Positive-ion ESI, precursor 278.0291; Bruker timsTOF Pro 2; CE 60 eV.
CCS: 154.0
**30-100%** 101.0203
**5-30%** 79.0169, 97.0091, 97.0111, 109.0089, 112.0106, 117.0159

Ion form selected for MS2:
[M+H]+
Molecule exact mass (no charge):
277.0220
Determine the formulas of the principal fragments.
112.0106 C6H2F2+; 109.0089 C6H2FO+
Label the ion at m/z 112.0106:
C6H2F2+
Formula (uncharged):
C10H9F2NO4S
Compute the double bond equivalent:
6
Annotation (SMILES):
O=C(O)c1c(F)ccc(S(=O)(=O)NC2CC2)c1F
